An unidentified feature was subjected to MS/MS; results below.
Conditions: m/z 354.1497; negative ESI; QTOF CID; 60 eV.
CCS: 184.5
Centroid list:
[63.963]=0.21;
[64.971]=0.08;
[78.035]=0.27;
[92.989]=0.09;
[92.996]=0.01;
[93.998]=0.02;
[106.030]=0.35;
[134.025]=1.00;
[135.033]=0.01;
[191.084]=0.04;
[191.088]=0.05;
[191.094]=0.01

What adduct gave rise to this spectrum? [M-H]-
The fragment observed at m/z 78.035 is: C5H4N-
Candidate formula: C16H25N3O4S
Rings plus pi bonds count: 6
What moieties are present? amide, methoxy, sulfonamide, benzene ring
Compound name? 2-[(azepane-1-sulfonyl)(methyl)amino]-N-(4-methoxyphenyl)acetamide
Inferred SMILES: C1CCCN(S(=O)(=O)N(C)CC(=O)Nc2ccc(OC)cc2)CC1
